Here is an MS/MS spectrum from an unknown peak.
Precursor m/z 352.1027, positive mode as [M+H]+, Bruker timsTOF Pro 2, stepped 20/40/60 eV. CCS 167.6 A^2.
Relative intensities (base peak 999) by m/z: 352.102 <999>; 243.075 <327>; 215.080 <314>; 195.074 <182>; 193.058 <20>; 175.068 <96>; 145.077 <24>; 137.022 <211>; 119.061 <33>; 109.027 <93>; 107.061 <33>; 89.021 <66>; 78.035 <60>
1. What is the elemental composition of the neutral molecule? C15H12F3N5O2
2. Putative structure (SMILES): FC(F)(F)C1(c2nc(-c3cocn3)no2)CCN(c2ccccn2)C1
